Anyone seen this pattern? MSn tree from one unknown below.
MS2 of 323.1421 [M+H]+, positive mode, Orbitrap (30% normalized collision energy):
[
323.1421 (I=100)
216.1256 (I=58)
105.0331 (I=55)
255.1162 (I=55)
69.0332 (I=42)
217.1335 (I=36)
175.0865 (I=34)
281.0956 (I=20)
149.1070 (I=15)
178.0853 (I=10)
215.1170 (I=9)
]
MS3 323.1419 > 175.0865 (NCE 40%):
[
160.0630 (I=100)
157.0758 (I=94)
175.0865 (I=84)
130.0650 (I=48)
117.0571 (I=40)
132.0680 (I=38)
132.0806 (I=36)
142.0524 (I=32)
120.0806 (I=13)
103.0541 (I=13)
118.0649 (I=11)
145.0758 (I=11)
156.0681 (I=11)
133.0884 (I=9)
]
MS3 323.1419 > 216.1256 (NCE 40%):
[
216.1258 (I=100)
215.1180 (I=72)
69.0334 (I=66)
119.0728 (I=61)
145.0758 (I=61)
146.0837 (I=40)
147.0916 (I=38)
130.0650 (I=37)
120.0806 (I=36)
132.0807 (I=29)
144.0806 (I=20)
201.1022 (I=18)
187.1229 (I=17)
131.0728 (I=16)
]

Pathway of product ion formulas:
C16H23N2O3S+ -(C6H12O2S)-> C10H11N2O+
C16H23N2O3S+ -(C3H7O2S)-> C13H16N2O+
Formula	C16H22N2O3S
Smiles	CC(C)S(=O)(=O)Nc1ccc2c(c1)CN(C(=O)C1CC1)CC2
